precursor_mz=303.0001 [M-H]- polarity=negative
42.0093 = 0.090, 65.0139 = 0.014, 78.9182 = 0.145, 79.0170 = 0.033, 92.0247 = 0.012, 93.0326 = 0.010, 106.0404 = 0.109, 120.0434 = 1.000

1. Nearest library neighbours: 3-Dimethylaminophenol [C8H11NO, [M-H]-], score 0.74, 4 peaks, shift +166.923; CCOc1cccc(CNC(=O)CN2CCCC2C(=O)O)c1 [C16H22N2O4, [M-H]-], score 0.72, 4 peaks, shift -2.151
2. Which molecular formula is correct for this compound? C11H9BrN6
3. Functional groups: benzene ring; pyrazole; aryl bromide
4. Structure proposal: Cc1[nH]ncc1-c1nnnn1-c1ccc(Br)cc1
5. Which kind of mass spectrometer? Orbitrap ID-X
6. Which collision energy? 60% (normalized)
